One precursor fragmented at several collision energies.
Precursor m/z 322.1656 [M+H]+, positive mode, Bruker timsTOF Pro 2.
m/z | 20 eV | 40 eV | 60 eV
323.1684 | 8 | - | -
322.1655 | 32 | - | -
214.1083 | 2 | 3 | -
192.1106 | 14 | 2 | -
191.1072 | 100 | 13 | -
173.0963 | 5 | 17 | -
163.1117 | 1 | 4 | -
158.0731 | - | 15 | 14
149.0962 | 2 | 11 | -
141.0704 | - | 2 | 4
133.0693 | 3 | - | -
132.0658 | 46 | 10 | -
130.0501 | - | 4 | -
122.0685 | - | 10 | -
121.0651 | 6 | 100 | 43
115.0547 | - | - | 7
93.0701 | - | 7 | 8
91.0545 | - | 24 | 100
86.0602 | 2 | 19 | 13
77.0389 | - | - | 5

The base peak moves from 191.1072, C12H15O2+, at the lowest energy to 91.0545, C7H7+, at the highest.
1. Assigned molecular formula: C17H23NO5
2. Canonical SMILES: c1cccc(CC(C)CC(=O)N2CCOC(C(=O)O)C2)c1OC
